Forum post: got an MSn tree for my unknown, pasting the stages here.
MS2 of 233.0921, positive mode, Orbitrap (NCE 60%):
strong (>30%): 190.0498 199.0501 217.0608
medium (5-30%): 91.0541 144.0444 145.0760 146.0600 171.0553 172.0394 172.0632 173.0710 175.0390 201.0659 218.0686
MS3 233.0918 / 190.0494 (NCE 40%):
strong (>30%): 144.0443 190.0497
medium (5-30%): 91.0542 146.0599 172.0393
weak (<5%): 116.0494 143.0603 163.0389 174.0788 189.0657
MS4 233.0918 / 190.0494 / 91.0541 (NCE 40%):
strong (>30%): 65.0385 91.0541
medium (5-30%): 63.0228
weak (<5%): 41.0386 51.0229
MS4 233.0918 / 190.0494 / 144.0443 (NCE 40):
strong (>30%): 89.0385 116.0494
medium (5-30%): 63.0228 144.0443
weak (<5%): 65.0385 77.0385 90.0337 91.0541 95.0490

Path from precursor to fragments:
C12H13N2O3+, minus C2H5N gives C10H8NO3+, minus C3HNO3 gives C7H7+
C12H13N2O3+, minus C2H5N gives C10H8NO3+, minus CH2O2 gives C9H6NO+
Ion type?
[M+H]+
Give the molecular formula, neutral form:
C12H12N2O3
Identify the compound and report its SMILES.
COc1ccc(C(=O)O)cc1-c1ccnn1C
